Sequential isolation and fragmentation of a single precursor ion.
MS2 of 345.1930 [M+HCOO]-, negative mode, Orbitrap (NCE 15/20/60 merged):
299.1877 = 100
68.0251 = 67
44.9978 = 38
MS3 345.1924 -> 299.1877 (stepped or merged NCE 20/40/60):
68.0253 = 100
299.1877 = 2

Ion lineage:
C18H25N4O3- -(CH2O2)-> C17H23N4O-
formula	C17H24N4O
smiles	n1(CC(NC(=O)c2ccc(CCC)cc2)C(C)C)ccnn1
